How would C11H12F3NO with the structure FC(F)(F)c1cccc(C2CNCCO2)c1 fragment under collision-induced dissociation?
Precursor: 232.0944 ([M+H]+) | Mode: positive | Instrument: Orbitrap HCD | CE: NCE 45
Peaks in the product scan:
5-30%: 130.0652 [C9H8N+], 165.0514 [C10H7F2+], 186.0529 [C9H7F3N+] | 30-100%: 45.0335 [C2H5O+], 133.0449 [C9H6F+], 141.0511 [C8H7F2+], 148.0558 [C9H7FN+], 153.0512 [C9H7F2+], 159.0418 [C8H6F3+], 166.0465 [C9H6F2N+], 168.0622 [C9H8F2N+], 177.0515 [C11H7F2+], 187.0607 [C9H8F3N+], 188.0686 [C9H9F3N+], 214.0845 [C11H11F3N+], 232.0951 [C11H13F3NO+]
